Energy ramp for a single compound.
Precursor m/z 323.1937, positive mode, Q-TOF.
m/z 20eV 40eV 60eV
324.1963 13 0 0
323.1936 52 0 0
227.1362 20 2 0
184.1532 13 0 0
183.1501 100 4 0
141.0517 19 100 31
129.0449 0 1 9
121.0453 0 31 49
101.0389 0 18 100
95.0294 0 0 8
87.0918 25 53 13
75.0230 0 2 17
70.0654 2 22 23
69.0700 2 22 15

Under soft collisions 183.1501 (C10H19N2O+) leads; under hard collisions 101.0389 (C8H5+) leads.
1. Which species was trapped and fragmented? [M+H]+
2. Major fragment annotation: 227.1362 C12H17F2N2+, 183.1501 C10H19N2O+, 141.0517 C8H7F2+, 121.0453 C8H6F+, 101.0389 C8H5+, 87.0918 C4H11N2+, 75.0230 C6H3+, 70.0654 C4H8N+
3. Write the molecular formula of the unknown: C18H24F2N2O
4. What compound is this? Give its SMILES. C1CCCC1C(=O)N1CCC(NC(C)c2cc(F)cc(F)c2)C1
